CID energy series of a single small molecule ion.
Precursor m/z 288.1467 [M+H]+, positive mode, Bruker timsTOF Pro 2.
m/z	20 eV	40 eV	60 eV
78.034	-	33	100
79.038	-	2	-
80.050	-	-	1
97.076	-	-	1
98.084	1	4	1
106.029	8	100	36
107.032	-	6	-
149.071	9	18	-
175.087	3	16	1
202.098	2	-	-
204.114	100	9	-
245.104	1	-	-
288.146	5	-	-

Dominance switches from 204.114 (C11H14N3O+) to 78.034 (C5H4N+) across the collision energy range.
For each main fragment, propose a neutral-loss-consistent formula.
204.114 C11H14N3O+, 175.087 C10H11N2O+, 149.071 C8H9N2O+, 106.029 C6H4NO+, 78.034 C5H4N+
State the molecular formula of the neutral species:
C14H17N5O2
Molecular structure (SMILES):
Cc1nc(CN2CCN(C(=O)c3cccnc3)CC2)no1
